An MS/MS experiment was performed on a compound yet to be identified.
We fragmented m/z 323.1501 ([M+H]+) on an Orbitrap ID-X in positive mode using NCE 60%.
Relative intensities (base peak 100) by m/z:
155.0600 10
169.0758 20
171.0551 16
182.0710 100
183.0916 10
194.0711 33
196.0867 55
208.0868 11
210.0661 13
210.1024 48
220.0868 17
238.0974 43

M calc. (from [M+H]+): 323.1501 - 1.0073 = 322.1428 Da
5 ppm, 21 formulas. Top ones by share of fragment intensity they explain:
C18H18N4O2 -0.5 ppm, 100%
C9H20FN8O2P -0.8 ppm, 100%
C11H15FN10O +4.3 ppm, 100%
Rather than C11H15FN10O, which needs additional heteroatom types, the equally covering C18H18N4O2 is selected (-0.5 ppm, RDBE 12).
Explaining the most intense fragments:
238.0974 C14H12N3O+, loss of C4H7NO
210.1024 C13H12N3+, loss of C5H7NO2
196.0867 C12H10N3+, loss of C6H9NO2
194.0711 C12H8N3+, loss of C6H11NO2
182.0710 C11H8N3+, loss of C7H11NO2
Proposed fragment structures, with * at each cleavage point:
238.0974 *C1CN(c2nc3ccccc3cc2C#N)CCO1
210.1024 *CCN(C*)c1nc2ccccc2cc1C#N
Result: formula C18H18N4O2, SMILES N#Cc1cc2ccccc2nc1N1CCOC(C(=O)NC2CC2)C1
No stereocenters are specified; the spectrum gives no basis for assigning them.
